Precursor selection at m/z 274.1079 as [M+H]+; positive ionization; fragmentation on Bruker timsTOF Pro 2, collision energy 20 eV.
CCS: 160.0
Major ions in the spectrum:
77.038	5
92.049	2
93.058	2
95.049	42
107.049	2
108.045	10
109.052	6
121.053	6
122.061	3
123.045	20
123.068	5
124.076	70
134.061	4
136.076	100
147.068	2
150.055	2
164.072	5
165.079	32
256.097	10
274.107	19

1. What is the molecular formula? C15H15NO4
2. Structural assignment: COc1ccccc1NC(=O)COc1ccccc1O
